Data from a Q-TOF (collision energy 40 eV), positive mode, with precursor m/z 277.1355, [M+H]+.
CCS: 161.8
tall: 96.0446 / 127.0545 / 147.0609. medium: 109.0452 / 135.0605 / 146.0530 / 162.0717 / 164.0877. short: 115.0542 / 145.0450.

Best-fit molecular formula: C15H17FN2O2. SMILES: Cc1oncc1CN1CC(O)CC1c1ccc(F)cc1.
